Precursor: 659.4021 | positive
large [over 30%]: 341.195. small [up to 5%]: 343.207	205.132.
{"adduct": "[2M+Na]+", "formula": "C17H26N4O2", "fragments": "341.195 C17H26N4NaO2+", "smiles": "Cc1cccc(NC(=O)CN(C)CC(=O)NC2CCCCC2)n1", "name": "N-cyclohexyl-2-[methyl({[(6-methylpyridin-2-yl)carbamoyl]methyl})amino]acetamide", "instrument": "Bruker timsTOF Pro 2", "collision_energy": "20/40/60 eV combined", "ccs": "268.7"}
